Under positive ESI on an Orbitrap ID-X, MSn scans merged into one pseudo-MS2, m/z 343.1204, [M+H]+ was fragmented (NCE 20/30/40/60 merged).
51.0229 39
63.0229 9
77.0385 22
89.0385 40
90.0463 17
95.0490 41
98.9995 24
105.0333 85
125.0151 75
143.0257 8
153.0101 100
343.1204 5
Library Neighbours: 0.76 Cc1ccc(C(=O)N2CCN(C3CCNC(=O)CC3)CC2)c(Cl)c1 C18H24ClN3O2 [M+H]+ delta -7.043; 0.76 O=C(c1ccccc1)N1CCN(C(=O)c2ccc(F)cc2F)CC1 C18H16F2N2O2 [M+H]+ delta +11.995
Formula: C19H19ClN2O2
Fragments: 153.0101 C8H6ClO+; 125.0151 C7H6Cl+; 105.0333 C7H5O+; 90.0463 C7H6+; 89.0385 C7H5+; 77.0385 C6H5+; 51.0229 C4H3+
Diagnostic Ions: 125.0151 = chlorobenzyl; 105.0333 = benzoyl; 77.0385 = phenyl
Smiles: c1cc(Cl)cc(C(=O)N2CCN(C(=O)c3ccccc3)CC2)c1C
